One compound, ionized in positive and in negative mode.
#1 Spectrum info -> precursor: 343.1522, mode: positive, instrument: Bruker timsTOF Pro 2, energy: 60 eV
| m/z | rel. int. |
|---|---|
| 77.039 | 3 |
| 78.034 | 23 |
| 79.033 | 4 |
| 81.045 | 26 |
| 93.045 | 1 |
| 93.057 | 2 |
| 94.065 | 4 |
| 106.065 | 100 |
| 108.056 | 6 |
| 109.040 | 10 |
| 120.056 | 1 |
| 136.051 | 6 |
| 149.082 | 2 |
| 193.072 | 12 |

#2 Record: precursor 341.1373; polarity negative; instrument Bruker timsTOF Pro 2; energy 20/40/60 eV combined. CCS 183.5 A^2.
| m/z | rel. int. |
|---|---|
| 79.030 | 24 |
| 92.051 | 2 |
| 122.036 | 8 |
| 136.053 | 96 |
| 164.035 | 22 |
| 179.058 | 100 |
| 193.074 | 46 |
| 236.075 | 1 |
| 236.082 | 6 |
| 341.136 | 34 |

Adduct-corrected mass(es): 342.1449 from 343.1522 as [M+H]+; 342.1446 from 341.1373 as [M-H]-.
Determine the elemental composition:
C16H18N6O3
Give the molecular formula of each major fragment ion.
from the [M-H]- precursor, 193.074 C8H9N4O2-; 179.058 C7H7N4O2-
Proposed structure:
Cn1c(=O)c2c(ncn2CC(=O)NCCc2ccccn2)n(C)c1=O
Structure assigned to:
2-(1,3-dimethyl-2,6-dioxo-2,3,6,7-tetrahydro-1H-purin-7-yl)-N-[2-(pyridin-2-yl)ethyl]acetamide
